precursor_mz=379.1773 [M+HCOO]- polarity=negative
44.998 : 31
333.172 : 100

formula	C20H22N4O
groups	amide; benzene ring; pyridine; indole
smiles	O=C(NCCc1c[nH]c2ccccc12)c1ccc(NCC2CC2)nc1
instrument	Orbitrap ID-X
collision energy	NCE 15
